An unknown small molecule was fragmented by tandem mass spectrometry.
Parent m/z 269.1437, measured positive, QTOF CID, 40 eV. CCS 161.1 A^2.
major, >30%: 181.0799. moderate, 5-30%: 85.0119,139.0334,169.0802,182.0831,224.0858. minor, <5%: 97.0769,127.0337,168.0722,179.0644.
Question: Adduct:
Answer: [M+H]+
Question: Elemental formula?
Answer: C12H20N4OS
Question: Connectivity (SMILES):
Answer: CCNC(=O)NCCc1csc(N2CCCC2)n1
